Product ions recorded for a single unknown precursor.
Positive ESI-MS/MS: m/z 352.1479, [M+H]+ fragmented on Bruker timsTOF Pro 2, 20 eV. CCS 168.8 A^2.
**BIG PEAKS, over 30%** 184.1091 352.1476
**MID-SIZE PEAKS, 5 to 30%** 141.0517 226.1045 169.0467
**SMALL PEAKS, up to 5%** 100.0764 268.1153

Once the [M+H]+ adduct is accounted for, M = 352.1479 - 1.0073 = 351.1406 Da.
Taking C17H19F2N3O3 from the 63 candidates at 10 ppm (+3.3 ppm error, RDBE 9).
What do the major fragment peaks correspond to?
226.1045 C12H14F2NO+, loss of C5H6N2O2
169.0467 C9H7F2O+, loss of C8H13N3O2
141.0517 C8H7F2+, loss of C9H13N3O3
100.0764 C5H10NO+, loss of C12H10F2N2O2; methylene-morpholinium
With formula C17H19F2N3O3, the structure that explains the spectrum is Cc1noc(C2CN(C(=O)CCc3cc(F)ccc3F)CC(C)O2)n1.
